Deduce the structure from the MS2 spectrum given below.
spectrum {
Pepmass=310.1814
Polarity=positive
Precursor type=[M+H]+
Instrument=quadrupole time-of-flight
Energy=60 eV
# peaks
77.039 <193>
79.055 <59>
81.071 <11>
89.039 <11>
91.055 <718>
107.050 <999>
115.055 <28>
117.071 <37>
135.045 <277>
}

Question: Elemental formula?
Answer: C20H23NO2
Question: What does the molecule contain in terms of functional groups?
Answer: carboxylic acid, secondary amine, benzene ring
Question: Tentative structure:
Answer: OC(=O)c1ccc(CNC2CCC(Cc3ccccc3)C2)cc1
